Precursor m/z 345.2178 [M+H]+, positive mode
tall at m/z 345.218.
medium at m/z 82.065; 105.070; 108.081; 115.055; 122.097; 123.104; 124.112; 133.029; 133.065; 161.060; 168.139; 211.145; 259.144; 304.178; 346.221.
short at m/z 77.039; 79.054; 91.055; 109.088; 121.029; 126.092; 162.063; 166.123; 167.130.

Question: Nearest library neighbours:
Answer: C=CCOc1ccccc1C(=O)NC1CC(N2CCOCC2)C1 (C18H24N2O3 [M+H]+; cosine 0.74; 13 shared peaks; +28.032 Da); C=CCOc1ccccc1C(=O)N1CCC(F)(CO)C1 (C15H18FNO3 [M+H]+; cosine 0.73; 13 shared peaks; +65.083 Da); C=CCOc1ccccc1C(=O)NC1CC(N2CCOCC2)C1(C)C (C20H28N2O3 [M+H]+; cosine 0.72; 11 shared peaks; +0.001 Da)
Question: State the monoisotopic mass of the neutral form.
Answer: 344.2100
Question: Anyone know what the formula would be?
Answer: C20H28N2O3
Question: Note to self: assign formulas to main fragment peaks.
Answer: 161.060 C10H9O2+, 133.029 C8H5O2+, 105.070 C8H9+
Question: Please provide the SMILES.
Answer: C1CC(NC(=O)c2ccccc2OCC=C)CCN1C1CCOCC1
Question: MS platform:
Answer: Bruker timsTOF Pro 2
Question: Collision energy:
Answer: 20/40/60 eV combined
Question: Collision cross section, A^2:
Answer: 186.5
